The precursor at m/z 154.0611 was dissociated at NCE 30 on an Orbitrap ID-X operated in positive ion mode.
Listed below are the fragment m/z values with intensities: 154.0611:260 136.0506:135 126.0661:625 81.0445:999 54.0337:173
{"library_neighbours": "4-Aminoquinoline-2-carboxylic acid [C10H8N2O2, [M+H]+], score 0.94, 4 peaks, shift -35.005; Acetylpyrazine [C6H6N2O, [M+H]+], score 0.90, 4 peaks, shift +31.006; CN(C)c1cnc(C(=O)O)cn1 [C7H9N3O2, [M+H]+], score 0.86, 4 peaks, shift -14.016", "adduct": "[M+H]+", "candidate_formulas": "C6H7N3O2 (0.0 ppm)", "formula": "C6H7N3O2", "groups": "carboxylic acid", "smiles": "CNc1cnc(C(=O)O)cn1", "name": "5-(methylamino)pyrazine-2-carboxylic acid"}
